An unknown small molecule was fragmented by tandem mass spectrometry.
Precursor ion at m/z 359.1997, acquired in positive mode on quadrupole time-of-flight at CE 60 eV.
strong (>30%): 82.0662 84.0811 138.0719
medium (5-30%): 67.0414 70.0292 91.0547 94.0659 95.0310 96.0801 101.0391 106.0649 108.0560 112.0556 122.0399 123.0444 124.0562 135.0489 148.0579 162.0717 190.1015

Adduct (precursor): [M+H]+. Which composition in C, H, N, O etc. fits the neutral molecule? C18H23FN6O. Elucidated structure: O=C(c1cn(C2CCNCC2)nn1)N1CCN(c2ccc(F)cc2)CC1.
